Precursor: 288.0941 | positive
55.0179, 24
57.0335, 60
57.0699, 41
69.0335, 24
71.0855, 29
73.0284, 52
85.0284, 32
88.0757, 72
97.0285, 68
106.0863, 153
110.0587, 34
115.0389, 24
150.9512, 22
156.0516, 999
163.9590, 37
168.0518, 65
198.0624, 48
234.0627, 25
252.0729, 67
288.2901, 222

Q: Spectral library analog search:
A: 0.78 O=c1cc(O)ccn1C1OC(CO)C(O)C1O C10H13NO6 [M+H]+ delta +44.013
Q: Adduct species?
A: [M+H]+
Q: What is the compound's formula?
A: C9H13N5O6
Q: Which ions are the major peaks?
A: 156.0516 C4H6N5O2+, 106.0863 C4H12NO2+, 88.0757 C4H10NO+
Q: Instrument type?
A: Orbitrap ID-X
Q: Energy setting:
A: NCE 30
